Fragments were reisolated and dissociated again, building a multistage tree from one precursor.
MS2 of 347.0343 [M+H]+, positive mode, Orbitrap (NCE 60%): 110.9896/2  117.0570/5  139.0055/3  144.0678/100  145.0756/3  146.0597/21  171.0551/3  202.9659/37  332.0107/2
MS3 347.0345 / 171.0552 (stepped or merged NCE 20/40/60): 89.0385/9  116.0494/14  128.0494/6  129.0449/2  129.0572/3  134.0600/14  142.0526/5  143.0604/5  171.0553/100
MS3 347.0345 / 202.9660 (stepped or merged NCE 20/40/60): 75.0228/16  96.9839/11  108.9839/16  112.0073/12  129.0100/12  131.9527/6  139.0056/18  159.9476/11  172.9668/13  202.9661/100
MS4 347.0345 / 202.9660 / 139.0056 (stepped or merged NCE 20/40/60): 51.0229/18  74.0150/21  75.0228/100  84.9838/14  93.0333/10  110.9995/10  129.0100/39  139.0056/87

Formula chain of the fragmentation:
C17H13Cl2N2O2+, minus C7H6Cl2O gives C10H7N2O+
C17H13Cl2N2O2+, minus C9H8N2 gives C8H5Cl2O2+
- Molecular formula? C17H12Cl2N2O2
- In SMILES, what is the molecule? COc1c(Cl)cc(C(=O)Nc2cccc3ncccc23)cc1Cl
